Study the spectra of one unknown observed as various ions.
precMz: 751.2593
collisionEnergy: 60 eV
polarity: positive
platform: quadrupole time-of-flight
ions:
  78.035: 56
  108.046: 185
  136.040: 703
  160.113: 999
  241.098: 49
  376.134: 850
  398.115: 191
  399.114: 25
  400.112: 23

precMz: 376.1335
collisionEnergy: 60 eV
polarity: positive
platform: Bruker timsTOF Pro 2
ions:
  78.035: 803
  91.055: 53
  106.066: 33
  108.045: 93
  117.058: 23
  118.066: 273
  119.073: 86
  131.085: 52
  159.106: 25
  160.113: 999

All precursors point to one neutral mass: 375.1260 from 751.2593 as [2M+H]+, 375.1262 from 376.1335 as [M+H]+.
FORMULA: C18H21N3O4S
FRAGMENTS: from the [2M+H]+ precursor, 241.098 C14H13N2O2+; 136.040 C7H6NO2+; 108.046 C6H6NO+; 78.035 C5H4N+
SMILES: COc1cccnc1C(=O)NCc1ccc(S(=O)(=O)N2CCCC2)cc1
